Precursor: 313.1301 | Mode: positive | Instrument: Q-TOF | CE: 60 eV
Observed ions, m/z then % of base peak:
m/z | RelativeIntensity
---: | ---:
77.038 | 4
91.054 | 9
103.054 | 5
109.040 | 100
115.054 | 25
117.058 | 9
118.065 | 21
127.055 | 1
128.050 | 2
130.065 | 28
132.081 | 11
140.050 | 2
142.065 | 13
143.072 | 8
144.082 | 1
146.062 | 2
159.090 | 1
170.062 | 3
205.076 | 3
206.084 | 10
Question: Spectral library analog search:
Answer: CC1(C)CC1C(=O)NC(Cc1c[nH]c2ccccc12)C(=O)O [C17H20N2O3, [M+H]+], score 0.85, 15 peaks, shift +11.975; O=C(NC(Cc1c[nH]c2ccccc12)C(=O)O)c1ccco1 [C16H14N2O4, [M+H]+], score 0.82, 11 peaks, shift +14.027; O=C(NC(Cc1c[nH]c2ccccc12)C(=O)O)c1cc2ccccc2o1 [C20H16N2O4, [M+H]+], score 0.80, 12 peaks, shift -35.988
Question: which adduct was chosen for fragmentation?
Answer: [M+H]+
Question: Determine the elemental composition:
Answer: C16H16N4O3
Question: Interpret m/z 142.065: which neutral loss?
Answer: C6H9N3O3
Question: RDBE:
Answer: 11
Question: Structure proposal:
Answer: Cc1cc(C(=O)NC(Cc2c[nH]c3ccccc23)C(=O)O)n[nH]1
Question: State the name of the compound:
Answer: 3-(1H-indol-3-yl)-2-[(5-methyl-1H-pyrazol-3-yl)formamido]propanoic acid
